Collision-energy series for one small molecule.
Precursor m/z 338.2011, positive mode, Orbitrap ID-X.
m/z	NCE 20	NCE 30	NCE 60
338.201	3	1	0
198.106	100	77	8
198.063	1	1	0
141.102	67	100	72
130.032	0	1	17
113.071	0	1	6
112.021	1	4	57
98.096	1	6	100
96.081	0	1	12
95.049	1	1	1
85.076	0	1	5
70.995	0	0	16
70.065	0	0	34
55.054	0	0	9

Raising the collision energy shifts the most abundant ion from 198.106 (C9H16N3S+) to 98.096 (C6H12N+).
1. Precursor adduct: [M+H]+
2. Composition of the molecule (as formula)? C16H27N5OS
3. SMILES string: Cc1nc(CN2CCN(C(=O)NC3CCN(C)CC3)CC2)cs1
